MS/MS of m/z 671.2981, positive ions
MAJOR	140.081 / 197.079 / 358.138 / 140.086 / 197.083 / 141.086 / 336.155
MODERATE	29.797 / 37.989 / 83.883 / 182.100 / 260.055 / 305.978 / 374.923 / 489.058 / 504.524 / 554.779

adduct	[2M+H]+
formula	C17H19F2N3O2
precursor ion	C34H39F4N6O4+
fragments	140.081 C6H10N3O+
rdbe	9
smiles	Cc1cc(CC(=O)NC2(c3ccc(F)cc3F)CCOCC2)n[nH]1
instrument	Bruker timsTOF Pro 2
collision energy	40 eV
ccs	243.9
